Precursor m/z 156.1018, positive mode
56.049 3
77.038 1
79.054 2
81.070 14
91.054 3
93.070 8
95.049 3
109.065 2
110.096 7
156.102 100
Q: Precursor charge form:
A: [M+H]+
Q: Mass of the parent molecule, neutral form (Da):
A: 155.0946
Q: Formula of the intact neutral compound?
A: C8H13NO2
Q: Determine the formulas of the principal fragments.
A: 110.096 C7H12N+; 93.070 C7H9+; 81.070 C6H9+
Q: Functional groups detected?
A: carboxylic acid, secondary amine, piperidine
Q: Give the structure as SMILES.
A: O=C(O)C12CCC(CC1)NC2
Q: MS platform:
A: Orbitrap ID-X
Q: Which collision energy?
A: NCE 20/45/60 merged
